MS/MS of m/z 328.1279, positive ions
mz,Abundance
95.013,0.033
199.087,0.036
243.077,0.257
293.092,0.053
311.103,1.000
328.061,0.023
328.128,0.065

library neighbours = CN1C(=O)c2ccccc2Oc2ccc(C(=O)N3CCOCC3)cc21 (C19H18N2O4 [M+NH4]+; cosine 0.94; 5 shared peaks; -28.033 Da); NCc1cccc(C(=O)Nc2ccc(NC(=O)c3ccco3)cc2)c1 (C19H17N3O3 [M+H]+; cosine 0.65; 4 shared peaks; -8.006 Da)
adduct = [M+NH4]+
candidate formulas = C11H23N2O2PS2 (+0.7 ppm), C10H16F6N2S (+0.8 ppm), C10H11FN8O3 (+0.8 ppm), C17H14N2O4 (-4.1 ppm); 28 CHNOPSFCl formulas within 5 ppm
formula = C17H14N2O4
precursor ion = C17H18N3O4+
fragments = 311.103 C17H15N2O4+, 293.092 C17H13N2O3+, 243.077 C13H11N2O3+
smiles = Cc1ccc(NC(=O)c2ccco2)cc1NC(=O)c1ccco1
instrument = Orbitrap ID-X
collision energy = 20% (normalized)
